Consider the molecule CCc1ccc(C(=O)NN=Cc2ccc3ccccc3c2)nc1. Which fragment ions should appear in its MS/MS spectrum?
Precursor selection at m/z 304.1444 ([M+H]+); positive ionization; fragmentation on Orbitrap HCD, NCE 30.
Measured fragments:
**abundant (30-100%)** 124.0756
**less abundant (5-30%)** 133.0759 [C8H9N2+], 151.0865 [C8H11N2O+], 154.0650 [C11H8N+], 155.0602, 286.1340 [C19H16N3+], 304.1446 [C19H18N3O+]
**low abundance (0-5%)** 108.0807 [C7H10N+], 145.0647
